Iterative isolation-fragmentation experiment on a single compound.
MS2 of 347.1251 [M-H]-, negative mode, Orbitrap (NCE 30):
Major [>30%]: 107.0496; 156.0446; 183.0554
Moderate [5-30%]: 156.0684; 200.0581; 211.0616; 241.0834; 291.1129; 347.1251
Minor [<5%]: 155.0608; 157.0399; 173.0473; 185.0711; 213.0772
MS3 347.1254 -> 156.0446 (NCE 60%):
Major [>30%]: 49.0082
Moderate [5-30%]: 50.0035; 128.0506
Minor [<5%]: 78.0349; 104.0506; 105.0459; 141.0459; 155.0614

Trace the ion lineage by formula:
C18H15N6O2- -(C8H9N5O)-> C10H6NO-
Q: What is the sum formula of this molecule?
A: C18H16N6O2
Q: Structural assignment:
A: c12nnnn1C(c1ccccn1)C(C(=O)OCc1ccccc1)=C(C)N2
